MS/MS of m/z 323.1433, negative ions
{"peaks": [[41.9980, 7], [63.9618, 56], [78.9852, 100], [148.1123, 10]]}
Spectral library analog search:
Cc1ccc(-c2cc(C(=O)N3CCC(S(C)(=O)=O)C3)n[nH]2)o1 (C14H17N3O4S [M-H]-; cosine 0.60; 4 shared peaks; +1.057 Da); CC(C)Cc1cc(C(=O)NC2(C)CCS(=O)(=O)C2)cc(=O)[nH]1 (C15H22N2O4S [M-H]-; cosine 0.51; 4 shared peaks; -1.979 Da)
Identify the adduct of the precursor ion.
[M-H]-
Q: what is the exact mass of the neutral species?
324.1508
Provide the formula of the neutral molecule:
C16H24N2O3S
SMILES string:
c1(NC(=O)N2CCC(S(C)(=O)=O)C2)ccc(C(C)(C)C)cc1
MS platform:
Orbitrap ID-X
Which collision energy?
NCE 60%
